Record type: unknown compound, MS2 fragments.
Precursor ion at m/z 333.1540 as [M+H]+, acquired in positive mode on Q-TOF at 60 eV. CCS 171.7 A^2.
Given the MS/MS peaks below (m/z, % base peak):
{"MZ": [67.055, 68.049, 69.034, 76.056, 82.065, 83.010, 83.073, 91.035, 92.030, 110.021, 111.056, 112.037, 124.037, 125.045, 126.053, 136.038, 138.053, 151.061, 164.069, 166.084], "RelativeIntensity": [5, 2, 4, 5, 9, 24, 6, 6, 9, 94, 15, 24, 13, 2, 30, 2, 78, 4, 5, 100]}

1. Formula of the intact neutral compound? C14H19F3N4O2
2. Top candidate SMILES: O=C(NCc1nnc(C2CC2)o1)C1CCCN(CC(F)(F)F)C1
